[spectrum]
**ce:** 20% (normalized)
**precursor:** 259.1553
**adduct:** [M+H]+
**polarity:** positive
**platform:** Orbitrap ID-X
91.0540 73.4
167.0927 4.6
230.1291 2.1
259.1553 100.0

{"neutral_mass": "258.1481", "precursor_ion": "C14H19N4O+", "fragments": "167.0927 C7H11N4O+; 91.0540 C7H7+", "neutral_losses": "C7H8 (toluene) to 167.0927", "diagnostic_ions": "91.0540 = benzyl/tropylium", "formula": "C14H18N4O", "rdbe": "8", "groups": "tertiary amine; benzene ring; piperidine", "smiles": "O=c1[nH]nc(C2CCCN(Cc3ccccc3)C2)[nH]1"}
